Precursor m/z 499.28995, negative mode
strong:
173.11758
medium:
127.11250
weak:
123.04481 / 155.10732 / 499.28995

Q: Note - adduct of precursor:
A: [M-H]-
Q: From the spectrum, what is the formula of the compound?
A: C26H44O9
Q: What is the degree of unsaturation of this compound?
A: 5
Q: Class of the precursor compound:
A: Fatty acids and conjugates
Q: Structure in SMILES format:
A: CC(=CC(=O)OCCCCCCCCC(=O)O)CC1OCC(CC2OC2C(C)C(C)O)C(O)C1O
Q: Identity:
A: Mupirocin
Q: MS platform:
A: Orbitrap ID-X, MSn scans merged into one pseudo-MS2
Q: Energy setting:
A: stepped or merged NCE 20/30/40/60
